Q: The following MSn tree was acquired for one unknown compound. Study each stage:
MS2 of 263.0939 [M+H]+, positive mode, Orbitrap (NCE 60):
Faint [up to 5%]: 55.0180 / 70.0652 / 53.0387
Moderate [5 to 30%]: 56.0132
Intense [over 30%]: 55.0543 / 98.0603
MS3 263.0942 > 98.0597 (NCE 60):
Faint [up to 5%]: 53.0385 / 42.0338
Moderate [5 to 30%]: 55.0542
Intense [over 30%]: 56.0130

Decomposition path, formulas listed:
C12H12FN4O2+ -(C7H4FN3O)-> C5H8NO+
1. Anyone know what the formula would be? C12H11FN4O2
2. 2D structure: c1(-c2ccc(F)cn2)nnc(C(=O)N2CCCC2)o1
